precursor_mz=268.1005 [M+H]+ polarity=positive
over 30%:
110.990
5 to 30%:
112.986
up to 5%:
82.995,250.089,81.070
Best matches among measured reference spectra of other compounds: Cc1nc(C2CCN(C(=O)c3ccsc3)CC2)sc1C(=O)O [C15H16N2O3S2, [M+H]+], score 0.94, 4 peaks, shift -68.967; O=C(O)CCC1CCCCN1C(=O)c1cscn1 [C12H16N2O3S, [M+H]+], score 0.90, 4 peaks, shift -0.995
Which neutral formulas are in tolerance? C13H17NO3S (+1.2 ppm), C11H19F2NS2 (+2.0 ppm), C8H18ClN5OS (+4.4 ppm), C7H18N5O2PS (+5.0 ppm), C9H16F2N3O2P (-6.0 ppm); 17 CHNOPSFCl formulas within 10 ppm
Which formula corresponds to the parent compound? C13H17NO3S
Looking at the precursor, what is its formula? C13H18NO3S+
Annotate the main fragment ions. 250.089 C13H16NO2S+; 110.990 C5H3OS+; 82.995 C4H3S+
Which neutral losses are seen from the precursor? H2O (water) to 250.089
What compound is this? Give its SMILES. O=C(O)CC1CCCCC1NC(=O)c1cccs1
MS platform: Bruker timsTOF Pro 2
Which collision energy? 20/40/60 eV combined
Collision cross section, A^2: 156.9
